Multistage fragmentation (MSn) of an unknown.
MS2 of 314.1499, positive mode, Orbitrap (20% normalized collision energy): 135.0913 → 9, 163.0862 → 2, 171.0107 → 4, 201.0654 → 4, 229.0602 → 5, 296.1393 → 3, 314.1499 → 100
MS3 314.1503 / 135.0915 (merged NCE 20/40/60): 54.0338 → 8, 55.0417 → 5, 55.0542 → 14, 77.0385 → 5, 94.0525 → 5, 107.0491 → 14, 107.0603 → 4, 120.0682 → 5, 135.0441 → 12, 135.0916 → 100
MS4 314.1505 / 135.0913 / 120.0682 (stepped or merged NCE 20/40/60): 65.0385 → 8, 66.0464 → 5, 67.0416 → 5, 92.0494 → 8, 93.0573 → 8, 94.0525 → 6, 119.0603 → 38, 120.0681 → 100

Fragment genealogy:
C17H20N3O3+, minus C9H9NO3 gives C8H11N2+, minus CH3 gives C7H8N2+
1. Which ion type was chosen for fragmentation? [M+H]+
2. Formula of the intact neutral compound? C17H19N3O3
3. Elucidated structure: O=C(Cc1cn2c(n1)CCCC2)NCc1ccc(C(=O)O)cc1
